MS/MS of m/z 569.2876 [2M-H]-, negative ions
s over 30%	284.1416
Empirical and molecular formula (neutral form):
C16H19N3O2
Formula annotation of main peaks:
284.1416 C16H18N3O2-
MS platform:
Bruker timsTOF Pro 2
CE:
20 eV
CCS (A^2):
226.8
